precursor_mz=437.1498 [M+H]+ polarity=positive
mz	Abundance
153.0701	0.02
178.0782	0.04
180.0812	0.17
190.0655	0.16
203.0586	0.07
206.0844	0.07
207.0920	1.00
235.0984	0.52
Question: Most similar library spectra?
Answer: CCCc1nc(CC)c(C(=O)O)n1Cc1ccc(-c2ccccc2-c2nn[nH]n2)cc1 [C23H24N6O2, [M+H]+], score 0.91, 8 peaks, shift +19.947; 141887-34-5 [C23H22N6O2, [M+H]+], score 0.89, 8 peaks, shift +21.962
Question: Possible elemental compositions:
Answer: C19H27ClF6S (-0.2 ppm), C11H26ClFN8O5S (+1.3 ppm), C22H21ClN6O2 (+2.5 ppm), C15H24N4O11 (-3.7 ppm), C16H29Cl2F3N4S (-3.9 ppm); 125 CHNOPSFCl formulas within 5 ppm
Question: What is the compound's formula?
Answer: C22H21ClN6O2
Question: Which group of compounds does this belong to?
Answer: Benzenoids > Benzene and substituted derivatives > Biphenyls and derivatives
Question: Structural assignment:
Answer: CCCCc1nc(Cl)c(C(=O)O)n1Cc1ccc(-c2ccccc2-c2nn[nH]n2)cc1
Question: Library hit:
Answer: Losartan carboxylic acid
Question: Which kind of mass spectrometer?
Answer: Orbitrap ID-X
Question: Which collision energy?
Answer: 30% (normalized)
